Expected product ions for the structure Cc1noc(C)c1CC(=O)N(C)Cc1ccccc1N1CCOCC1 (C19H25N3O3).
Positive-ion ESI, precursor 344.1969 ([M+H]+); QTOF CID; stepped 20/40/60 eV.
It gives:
#m/z,RelativeIntensity,assignment
344.1976,0.31,C19H26N3O3+
181.0980,0.03,C9H13N2O2+
176.1082,1.00,C11H14NO+
148.1130,0.15,C10H14N+
146.0973,0.16,C10H12N+
133.0891,0.03,C9H11N+
132.0812,0.04,C9H10N+
131.0738,0.06,C9H9N+
130.0659,0.03,C9H8N+
120.0813,0.07,C8H10N+
118.0658,0.14,C8H8N+
117.0586,0.04,C8H7N+
91.0548,0.05,C7H7+
